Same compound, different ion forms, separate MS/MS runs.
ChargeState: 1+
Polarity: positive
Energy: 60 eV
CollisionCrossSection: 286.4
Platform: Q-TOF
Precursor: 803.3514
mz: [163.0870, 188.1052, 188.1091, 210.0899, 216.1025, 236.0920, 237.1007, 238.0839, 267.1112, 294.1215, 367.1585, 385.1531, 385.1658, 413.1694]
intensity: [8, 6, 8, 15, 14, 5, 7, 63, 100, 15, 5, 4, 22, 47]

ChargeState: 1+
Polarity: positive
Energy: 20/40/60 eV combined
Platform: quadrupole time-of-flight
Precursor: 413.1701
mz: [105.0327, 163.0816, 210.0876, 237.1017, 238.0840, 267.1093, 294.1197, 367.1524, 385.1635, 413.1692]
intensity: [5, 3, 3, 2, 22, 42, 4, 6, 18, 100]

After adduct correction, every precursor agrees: 390.1811 from 803.3514 as [2M+Na]+; 390.1809 from 413.1701 as [M+Na]+.
{"formula": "C21H22N6O2", "fragments": "from the [M+Na]+ precursor, 267.1093 C14H16N2NaO2+, 238.0840 C13H13NNaO2+, 210.0876 C12H13NNaO+, 105.0327 C7H5O+", "smiles": "n1nnn(-c2ccccc2)c1CNC(=O)C1CCCCN1C(=O)c1ccccc1"}
